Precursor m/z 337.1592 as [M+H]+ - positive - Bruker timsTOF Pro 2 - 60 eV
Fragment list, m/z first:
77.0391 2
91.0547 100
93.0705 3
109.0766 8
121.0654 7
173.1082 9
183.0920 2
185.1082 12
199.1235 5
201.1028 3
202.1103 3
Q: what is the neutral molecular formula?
C17H24N2O3S
Suggested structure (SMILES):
CCCCn1c(S(=O)(=O)Cc2ccccc2OC)nc(C)c1C
